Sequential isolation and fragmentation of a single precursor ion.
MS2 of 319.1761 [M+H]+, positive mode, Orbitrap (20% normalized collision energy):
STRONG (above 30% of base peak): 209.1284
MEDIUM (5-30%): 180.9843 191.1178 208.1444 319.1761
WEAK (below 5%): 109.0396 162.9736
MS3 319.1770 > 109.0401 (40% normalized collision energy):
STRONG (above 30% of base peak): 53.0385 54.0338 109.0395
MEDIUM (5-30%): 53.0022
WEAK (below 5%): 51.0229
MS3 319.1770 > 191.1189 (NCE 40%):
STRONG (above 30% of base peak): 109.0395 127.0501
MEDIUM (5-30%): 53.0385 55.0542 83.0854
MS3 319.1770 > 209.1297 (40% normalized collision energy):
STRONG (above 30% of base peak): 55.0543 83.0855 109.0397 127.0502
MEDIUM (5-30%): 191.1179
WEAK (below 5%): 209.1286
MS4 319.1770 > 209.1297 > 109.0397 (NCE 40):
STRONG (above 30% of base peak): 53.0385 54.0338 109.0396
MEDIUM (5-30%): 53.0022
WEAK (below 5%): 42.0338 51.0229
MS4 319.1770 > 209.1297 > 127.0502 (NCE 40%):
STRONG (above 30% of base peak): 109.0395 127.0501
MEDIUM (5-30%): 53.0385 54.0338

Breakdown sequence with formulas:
C16H23N4O3+ -(C11H18N2O2)-> C5H5N2O+
C16H23N4O3+ -(C5H8N2O2)-> C11H15N2O+
Elemental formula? C16H22N4O3. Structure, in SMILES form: C1(n2nc(C(=O)NC3CCC(=O)NC3=O)cc2C)CCCCC1.
